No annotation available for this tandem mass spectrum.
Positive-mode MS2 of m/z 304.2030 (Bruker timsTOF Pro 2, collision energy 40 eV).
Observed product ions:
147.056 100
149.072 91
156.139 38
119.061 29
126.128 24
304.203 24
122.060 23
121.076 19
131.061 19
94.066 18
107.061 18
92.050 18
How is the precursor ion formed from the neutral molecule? [M+H]+
Best-fit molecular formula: C17H25N3O2
Functional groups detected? amide, alcohol, piperidine, pyrimidine
Elucidated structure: CC(C)C1(CO)CCCN(C(=O)c2cncnc2C2CC2)C1
Molecule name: [1-(4-cyclopropylpyrimidine-5-carbonyl)-3-(propan-2-yl)piperidin-3-yl]methanol
